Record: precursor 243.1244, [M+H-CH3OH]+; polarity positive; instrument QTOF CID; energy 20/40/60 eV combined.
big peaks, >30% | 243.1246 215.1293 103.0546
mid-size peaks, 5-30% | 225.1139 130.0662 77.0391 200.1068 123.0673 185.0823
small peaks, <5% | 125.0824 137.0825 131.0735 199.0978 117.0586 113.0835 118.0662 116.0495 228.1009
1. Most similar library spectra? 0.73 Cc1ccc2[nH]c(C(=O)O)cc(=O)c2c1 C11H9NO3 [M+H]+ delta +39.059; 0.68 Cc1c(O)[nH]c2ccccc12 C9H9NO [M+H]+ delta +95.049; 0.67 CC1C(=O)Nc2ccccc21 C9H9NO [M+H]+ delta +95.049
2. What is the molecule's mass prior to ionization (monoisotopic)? 274.1430
3. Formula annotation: C14H18N4O2
4. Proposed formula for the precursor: C13H15N4O+
5. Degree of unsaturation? 8
6. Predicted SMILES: COC(C)(C(=O)Nc1nc(C)n(C)n1)c1ccccc1
